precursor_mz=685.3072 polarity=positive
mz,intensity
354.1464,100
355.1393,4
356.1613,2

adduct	[2M+Na]+
neutral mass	331.1584
formula	C19H22FNO3
rdbe	9
instrument	Bruker timsTOF Pro 2
collision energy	60 eV
ccs	248.6
